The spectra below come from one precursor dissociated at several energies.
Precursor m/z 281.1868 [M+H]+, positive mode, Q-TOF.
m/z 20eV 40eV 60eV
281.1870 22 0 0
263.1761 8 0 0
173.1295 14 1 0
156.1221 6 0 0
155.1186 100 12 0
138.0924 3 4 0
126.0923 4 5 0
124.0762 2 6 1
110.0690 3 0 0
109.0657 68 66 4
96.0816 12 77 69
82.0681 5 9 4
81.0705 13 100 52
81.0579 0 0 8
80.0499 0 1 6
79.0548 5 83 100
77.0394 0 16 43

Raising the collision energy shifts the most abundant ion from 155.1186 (C8H15N2O+) to 79.0548 (C6H7+).
Q: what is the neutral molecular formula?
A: C15H24N2O3
Q: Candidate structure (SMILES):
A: CNC(=O)CC1(O)CCCN(C(=O)C(C)=C2CCC2)C1
